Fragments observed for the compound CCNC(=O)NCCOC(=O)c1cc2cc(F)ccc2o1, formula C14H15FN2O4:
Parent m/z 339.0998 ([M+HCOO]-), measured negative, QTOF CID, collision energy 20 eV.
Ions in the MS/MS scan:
135.025,76 = C8H4FO- | 179.015,100 = C9H4FO3- | 222.057,6 = C11H9FNO3-
